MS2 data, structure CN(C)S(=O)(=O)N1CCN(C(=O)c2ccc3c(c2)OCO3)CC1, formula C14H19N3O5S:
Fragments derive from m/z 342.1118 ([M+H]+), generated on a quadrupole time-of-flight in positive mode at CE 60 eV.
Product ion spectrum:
masses <- c(65.0386, 121.0288, 149.0241)
heights <- c(14, 100, 82)
Collision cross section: 174.3
